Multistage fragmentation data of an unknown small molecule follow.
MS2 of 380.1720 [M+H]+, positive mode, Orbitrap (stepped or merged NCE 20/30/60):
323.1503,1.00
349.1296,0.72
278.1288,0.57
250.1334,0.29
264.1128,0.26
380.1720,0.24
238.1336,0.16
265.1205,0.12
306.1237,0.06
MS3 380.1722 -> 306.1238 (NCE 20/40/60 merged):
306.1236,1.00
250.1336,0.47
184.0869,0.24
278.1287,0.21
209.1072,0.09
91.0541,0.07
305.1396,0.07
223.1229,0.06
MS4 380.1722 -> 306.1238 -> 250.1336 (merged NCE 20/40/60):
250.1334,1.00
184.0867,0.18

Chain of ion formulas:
C20H22N5O3+ -(C2H6N2O)-> C18H16N3O2+ -(C2O2)-> C16H16N3+
1. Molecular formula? C20H21N5O3
2. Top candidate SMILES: CNC(=O)NC(=O)Cn1c2c(c(=O)n3nc(-c4cccc(C)c4)cc13)CCC2
